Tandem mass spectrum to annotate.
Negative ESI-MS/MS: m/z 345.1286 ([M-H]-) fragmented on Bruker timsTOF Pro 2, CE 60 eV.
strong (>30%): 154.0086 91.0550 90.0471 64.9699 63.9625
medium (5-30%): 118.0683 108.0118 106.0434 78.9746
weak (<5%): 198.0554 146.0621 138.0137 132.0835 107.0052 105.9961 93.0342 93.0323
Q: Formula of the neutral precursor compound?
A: C18H22N2O3S
Q: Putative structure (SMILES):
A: O=S(=O)(NCC)c1ccc(CC(=O)NCc2cccc(C)c2)cc1
